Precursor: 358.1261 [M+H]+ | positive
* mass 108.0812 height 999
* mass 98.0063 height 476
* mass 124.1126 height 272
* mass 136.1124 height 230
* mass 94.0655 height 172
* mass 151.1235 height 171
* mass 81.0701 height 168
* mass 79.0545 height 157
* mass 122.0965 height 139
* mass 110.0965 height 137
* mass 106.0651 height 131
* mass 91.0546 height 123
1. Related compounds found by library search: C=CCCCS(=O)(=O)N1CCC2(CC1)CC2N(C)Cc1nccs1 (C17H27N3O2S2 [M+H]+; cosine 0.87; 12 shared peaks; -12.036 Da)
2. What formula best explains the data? C15H23N3O3S2
3. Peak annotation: 136.1124 C9H14N+; 124.1126 C8H14N+; 108.0812 C7H10N+; 98.0063 C4H4NS+; 94.0655 C6H8N+
4. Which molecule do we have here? N-methyl-6-(oxetane-3-sulfonyl)-N-[(1,3-thiazol-2-yl)methyl]-6-azaspiro[2.5]octan-1-amine
5. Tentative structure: CN(Cc1nccs1)C1CC12CCN(S(=O)(=O)C1COC1)CC2
6. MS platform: Bruker timsTOF Pro 2
7. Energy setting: 60 eV
8. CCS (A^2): 175.7
